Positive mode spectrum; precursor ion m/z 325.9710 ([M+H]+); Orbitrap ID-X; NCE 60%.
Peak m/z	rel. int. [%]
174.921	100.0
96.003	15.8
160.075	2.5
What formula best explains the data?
C10H8BrN5OS
What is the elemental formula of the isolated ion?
C10H9BrN5OS+
